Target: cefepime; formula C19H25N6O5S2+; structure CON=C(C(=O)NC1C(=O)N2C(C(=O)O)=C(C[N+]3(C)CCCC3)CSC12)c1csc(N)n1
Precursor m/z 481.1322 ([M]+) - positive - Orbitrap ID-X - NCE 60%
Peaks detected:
80.049 = 11 C5H6N+
85.010 = 12 C4H5S+
86.096 = 90 C5H12N+
97.011 = 15
112.021 = 33 C5H6NS+
125.004 = 100 C4H3N3S+
126.012 = 27 C4H4N3S+
139.033 = 15 C6H7N2S+
140.016 = 27 C6H6NOS+
140.999 = 16 C4H3N3OS+
167.028 = 14 C7H7N2OS+
181.018 = 7 C6H5N4OS+
